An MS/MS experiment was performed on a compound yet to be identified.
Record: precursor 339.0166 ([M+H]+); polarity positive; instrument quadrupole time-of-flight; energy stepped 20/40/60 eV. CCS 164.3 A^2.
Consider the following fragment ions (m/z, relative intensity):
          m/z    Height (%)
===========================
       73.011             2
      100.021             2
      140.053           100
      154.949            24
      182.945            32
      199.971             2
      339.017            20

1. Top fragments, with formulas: 182.945 C7H4BrO+; 154.949 C6H4Br+; 140.053 C7H10NS+
2. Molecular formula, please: C14H15BrN2OS
3. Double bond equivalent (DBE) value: 8
4. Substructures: amide; benzene ring; thiazole; aryl bromide
5. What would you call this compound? 2-bromo-N-[2-(4-methyl-1,3-thiazol-2-yl)propyl]benzamide
6. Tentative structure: Cc1csc(C(C)CNC(=O)c2ccccc2Br)n1
